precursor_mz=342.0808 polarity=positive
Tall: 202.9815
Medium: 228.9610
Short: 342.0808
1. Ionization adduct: [M+H]+
2. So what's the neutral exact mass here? 341.0739
3. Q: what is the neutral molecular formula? C14H20BrN3O2
4. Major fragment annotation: 228.9610 C7H6BrN2O2+, 202.9815 C6H8BrN2O+
5. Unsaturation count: 6
6. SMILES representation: C1CC1(CNC(=O)Nc1cc(=O)n(C)cc1Br)C(C)C
7. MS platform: Orbitrap ID-X
8. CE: NCE 30
